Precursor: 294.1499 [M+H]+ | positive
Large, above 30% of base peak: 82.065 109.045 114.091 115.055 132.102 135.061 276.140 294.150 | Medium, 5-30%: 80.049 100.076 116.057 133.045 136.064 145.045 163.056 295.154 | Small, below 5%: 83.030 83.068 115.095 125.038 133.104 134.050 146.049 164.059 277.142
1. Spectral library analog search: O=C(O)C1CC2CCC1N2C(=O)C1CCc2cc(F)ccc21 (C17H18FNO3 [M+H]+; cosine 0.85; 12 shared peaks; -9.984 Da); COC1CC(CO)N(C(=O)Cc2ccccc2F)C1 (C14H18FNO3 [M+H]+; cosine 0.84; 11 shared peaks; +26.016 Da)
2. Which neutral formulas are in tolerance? C16H20FNO3 (-0.3 ppm), C19H19NO2 (+3.6 ppm), C14H19F4NO (+8.0 ppm), C12H16FN7O (+8.8 ppm); 18 CHNOPSFCl formulas within 10 ppm
3. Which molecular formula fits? C16H20FNO3
4. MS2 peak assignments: 135.061 C9H8F+; 132.102 C6H14NO2+; 115.055 C9H7+; 114.091 C6H12NO+; 82.065 C5H8N+
5. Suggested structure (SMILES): COC1CC(CO)N(C(=O)CC=Cc2ccc(F)cc2)C1
6. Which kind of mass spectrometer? Bruker timsTOF Pro 2
7. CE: 20/40/60 eV combined
8. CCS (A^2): 171.5
